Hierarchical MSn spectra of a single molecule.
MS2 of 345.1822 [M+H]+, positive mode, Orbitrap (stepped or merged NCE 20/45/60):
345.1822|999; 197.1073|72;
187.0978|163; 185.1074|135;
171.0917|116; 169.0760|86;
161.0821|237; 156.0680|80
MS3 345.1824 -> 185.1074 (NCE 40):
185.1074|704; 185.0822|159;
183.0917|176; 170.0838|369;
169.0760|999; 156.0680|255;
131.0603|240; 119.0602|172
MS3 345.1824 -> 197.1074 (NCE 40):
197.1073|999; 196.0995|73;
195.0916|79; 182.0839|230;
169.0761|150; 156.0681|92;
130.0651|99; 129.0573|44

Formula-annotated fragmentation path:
C20H21N6+ -(C8H8N4)-> C12H13N2+
C20H21N6+ -(C7H8N4)-> C13H13N2+
Formula	C20H20N6
Name	2-cyclopropyl-1-(1-{5-methylpyrazolo[1,5-a]pyrimidin-7-yl}azetidin-3-yl)-1H-1,3-benzodiazole
Smiles	Cc1cc(N2CC(n3c(C4CC4)nc4ccccc43)C2)n2nccc2n1
